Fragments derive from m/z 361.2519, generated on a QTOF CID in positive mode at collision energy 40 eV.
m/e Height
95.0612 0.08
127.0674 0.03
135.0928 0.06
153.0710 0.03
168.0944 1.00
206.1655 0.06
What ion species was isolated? [M+H]+
exact_mass_neutral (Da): 360.2438
Formula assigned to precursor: C19H30FN6+
Identify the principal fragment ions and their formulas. 168.0944 C8H11FN3+; 135.0928 C8H11N2+; 95.0612 C5H7N2+
m/z 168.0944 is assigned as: C8H11FN3+
Single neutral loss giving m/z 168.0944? C11H19N3
Q: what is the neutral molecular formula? C19H29FN6
Unsaturation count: 8
Functional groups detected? tertiary amine, aniline nitrogen, piperidine, pyrazole, pyrimidine, aryl fluoride
What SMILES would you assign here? CCc1ncnc(N(C)CC2CCCN(CC)C2c2cnn(C)c2)c1F
